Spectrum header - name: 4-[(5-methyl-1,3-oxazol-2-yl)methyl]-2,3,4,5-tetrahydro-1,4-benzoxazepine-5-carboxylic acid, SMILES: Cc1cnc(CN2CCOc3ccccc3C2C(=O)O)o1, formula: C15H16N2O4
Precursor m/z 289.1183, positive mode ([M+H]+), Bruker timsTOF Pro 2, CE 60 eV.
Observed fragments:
minor, below 5%: 93.0710 [C7H9+],118.0655 [C8H8N+],120.0811 [C8H10N+],133.0531 [C8H7NO+],146.0603 [C9H8NO+] | intermediate, 5-30%: 77.0394 [C6H5+],79.0550 [C6H7+],91.0547 [C7H7+],103.0547 [C8H7+],105.0344 [C7H5O+],105.0706 [C8H9+],107.0497 [C7H7O+],120.0456 [C7H6NO+],121.0292 [C7H5O2+],121.0654 [C8H9O+],131.0501 [C9H7O+],133.0294 [C8H5O2+],178.0869 [C10H12NO2+] | dominant, above 30% of base peak: 96.0452 [C5H6NO+],148.0767 [C9H10NO+]
CCS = 162.6
